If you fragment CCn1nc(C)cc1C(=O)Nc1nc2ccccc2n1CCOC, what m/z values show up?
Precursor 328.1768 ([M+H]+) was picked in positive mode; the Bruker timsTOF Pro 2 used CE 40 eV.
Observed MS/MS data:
dominant (>30%)	109.0402 [C5H5N2O+]; 137.0714 [C7H9N2O+]; 218.0928 [C11H12N3O2+]
intermediate (5-30%)	83.0611 [C4H7N2+]; 111.0923 [C6H11N2+]; 160.0510 [C8H6N3O+]
CCS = 180.4
